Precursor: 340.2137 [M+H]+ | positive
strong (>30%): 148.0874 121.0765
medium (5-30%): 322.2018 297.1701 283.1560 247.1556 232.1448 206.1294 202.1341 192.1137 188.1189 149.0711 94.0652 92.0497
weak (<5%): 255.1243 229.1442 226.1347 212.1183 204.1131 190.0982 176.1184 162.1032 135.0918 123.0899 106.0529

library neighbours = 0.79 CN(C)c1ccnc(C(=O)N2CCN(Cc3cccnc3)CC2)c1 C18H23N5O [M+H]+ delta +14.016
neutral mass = 339.2059
formula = C19H25N5O
neutral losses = H2O (water) to 322.2018
groups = amide, tertiary amine, pyridine, piperazine
name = N,N-dimethyl-2-{2-methyl-4-[(pyridin-3-yl)methyl]piperazine-1-carbonyl}pyridin-4-amine
smiles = c1ccc(CN2CCN(C(=O)c3cc(N(C)C)ccn3)C(C)C2)cn1
instrument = Bruker timsTOF Pro 2
collision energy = 40 eV
ccs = 184.2
